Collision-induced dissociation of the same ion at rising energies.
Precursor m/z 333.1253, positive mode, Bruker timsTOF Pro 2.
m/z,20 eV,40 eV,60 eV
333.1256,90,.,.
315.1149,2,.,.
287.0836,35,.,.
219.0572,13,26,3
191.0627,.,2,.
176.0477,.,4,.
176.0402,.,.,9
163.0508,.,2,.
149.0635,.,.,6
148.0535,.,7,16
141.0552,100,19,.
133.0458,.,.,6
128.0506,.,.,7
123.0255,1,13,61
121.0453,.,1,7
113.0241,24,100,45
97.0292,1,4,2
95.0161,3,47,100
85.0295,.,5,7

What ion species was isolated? [M+H]+
Exercise: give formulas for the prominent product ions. 287.0836 C15H12FN2O3+, 219.0572 C11H8FN2O2+
Candidate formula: C17H17FN2O4
Translate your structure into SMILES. CCOC(=O)C1(C(=O)Nc2noc(-c3ccccc3F)c2C)CC1
